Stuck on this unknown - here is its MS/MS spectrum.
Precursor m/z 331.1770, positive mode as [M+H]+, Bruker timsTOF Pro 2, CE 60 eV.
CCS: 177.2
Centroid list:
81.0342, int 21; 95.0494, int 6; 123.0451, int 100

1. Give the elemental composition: C17H22N4O3
2. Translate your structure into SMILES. Cc1cc(C(=O)N2CCC(c3cc(O)nc(N(C)C)n3)C2)c(C)o1
